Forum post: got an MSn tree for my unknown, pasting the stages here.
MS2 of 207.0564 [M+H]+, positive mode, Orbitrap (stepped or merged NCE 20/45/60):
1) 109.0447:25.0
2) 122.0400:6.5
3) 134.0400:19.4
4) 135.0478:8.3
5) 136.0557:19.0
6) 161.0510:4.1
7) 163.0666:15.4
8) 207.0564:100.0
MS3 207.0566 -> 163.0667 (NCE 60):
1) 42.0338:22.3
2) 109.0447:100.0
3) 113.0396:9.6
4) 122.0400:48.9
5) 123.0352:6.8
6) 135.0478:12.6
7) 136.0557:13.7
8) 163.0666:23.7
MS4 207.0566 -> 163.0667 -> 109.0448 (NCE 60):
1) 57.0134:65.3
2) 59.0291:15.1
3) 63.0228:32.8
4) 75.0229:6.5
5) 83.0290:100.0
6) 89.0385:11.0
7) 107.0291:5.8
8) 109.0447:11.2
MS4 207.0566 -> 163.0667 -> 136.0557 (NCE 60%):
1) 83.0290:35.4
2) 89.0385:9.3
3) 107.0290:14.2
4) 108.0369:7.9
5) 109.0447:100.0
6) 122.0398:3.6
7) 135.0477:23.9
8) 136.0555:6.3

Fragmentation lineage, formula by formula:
C10H8FN2O2+ -(CO2)-> C9H8FN2+ -(C2H2N2)-> C7H6F+
C10H8FN2O2+ -(CO2)-> C9H8FN2+ -(CHN)-> C8H7FN+
Question: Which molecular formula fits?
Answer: C10H7FN2O2
Question: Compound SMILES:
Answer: O=C(O)c1cncn1-c1ccc(F)cc1
